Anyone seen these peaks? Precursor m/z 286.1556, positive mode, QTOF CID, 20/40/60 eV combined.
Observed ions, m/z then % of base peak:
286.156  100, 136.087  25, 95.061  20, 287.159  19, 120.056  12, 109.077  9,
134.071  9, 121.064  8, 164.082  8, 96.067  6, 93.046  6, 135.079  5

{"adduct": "[M+H]+", "formula": "C16H19N3O2", "smiles": "COc1cccc(C2CN(c3nccnc3C)CCO2)c1"}
